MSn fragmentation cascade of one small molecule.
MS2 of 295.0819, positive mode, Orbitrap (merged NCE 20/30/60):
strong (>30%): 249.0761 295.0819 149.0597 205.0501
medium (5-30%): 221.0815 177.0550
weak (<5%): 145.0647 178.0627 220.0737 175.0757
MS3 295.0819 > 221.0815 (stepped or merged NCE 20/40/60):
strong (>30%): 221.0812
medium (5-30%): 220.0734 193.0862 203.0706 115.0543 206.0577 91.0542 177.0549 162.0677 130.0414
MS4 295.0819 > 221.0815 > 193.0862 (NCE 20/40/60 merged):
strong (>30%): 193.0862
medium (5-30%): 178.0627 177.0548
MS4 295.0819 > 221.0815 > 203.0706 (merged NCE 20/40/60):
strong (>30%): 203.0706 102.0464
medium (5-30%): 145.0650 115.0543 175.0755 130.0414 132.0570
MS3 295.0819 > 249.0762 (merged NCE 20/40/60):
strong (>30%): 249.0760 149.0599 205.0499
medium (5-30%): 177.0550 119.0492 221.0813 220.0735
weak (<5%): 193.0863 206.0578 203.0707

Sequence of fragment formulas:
C14H15O7+ -(C2H2O3)-> C12H13O4+ -(CO)-> C11H13O3+
C14H15O7+ -(C2H2O3)-> C12H13O4+ -(H2O)-> C12H11O3+
C14H15O7+ -(CH2O2)-> C13H13O5+
Adduct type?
[M+H]+
What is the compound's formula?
C14H14O7
Canonical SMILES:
COc1cc(OC)c2c(=O)oc(CC(O)C(=O)O)cc2c1
Can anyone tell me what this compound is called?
3-(6,8-Dimethoxy-1-oxoisochromen-3-yl)-2-hydroxypropanoic acid
